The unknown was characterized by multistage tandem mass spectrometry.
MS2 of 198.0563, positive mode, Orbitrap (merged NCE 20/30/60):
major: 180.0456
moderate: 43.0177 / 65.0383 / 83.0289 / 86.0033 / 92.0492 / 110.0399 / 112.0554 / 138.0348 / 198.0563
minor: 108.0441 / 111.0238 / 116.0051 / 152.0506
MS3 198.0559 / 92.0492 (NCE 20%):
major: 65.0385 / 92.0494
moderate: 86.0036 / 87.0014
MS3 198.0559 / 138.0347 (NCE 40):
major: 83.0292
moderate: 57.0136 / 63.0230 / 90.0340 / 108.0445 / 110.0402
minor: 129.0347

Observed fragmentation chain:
C9H9FNO3+, minus C3H3FO3 gives C6H6N+
C9H9FNO3+, minus C2H4O2 gives C7H5FNO+
Question: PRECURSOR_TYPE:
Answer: [M+H]+
Question: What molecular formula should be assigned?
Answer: C9H8FNO3
Question: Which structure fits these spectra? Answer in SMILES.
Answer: CC(=O)Nc1ccc(F)c(C(=O)O)c1
Question: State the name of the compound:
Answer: 5-acetamido-2-fluorobenzoic acid
